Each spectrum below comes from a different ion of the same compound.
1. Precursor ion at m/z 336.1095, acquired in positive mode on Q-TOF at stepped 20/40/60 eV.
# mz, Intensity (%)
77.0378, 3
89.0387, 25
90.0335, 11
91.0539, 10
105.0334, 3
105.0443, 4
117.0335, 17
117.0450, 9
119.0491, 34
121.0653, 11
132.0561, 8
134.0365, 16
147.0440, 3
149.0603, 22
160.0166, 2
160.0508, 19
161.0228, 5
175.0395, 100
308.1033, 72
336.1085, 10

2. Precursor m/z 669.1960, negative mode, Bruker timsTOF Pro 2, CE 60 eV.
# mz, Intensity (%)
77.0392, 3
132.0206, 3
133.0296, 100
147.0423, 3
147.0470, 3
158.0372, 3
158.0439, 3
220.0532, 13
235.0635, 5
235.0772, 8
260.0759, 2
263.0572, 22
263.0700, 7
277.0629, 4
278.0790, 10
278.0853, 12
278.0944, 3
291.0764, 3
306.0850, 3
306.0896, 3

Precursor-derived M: 335.1022 from 336.1095 as [M+H]+; 335.1016 from 669.1960 as [2M-H]-.
{"formula": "C17H13N5O3", "fragments": "from the [2M-H]- precursor, 133.0296 C8H5O2-; 77.0392 C6H5-", "smiles": "COc1cccc2cc(C(=O)Nc3cccc(-c4nnn[nH]4)c3)oc12"}
